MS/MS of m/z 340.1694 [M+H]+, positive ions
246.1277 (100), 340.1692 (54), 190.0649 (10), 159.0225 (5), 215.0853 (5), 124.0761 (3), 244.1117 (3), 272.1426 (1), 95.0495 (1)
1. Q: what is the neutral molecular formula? C16H25N3O3S
2. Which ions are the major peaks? 246.1277 C10H20N3O2S+; 215.0853 C9H15N2O2S+; 159.0225 C5H7N2O2S+
3. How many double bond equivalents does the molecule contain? 6
4. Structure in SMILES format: CC(C)Cn1nc(C)c(S(=O)(=O)N(C)C(C)c2ccco2)c1C
5. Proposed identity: N-[1-(furan-2-yl)ethyl]-N,3,5-trimethyl-1-(2-methylpropyl)-1H-pyrazole-4-sulfonamide
6. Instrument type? Bruker timsTOF Pro 2
7. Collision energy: 20 eV
8. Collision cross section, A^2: 176.6
